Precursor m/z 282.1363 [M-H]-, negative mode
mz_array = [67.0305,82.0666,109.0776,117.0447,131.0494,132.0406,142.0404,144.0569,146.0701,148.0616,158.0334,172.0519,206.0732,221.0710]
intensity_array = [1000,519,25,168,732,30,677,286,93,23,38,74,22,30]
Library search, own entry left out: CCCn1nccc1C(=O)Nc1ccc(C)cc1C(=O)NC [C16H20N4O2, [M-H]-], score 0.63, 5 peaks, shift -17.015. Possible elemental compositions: C7H19ClFN9 (-0.1 ppm), C15H17N5O (+0.9 ppm), C12H18FN5O2 (-3.1 ppm), C9H19F2N5O3 (-7.1 ppm), C8H22N5O4P (+9.3 ppm); 17 CHNOPSFCl formulas within 10 ppm. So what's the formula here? C15H17N5O. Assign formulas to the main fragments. 144.0569 C8H6N3-; 142.0404 C8H4N3-; 67.0305 C3H3N2-. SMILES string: CCCn1nccc1C(=O)Nc1nc2ccccc2n1C. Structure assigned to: N-(1-methyl-1H-1,3-benzodiazol-2-yl)-1-propyl-1H-pyrazole-5-carboxamide. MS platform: Bruker timsTOF Pro 2. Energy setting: 60 eV. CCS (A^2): 169.7.
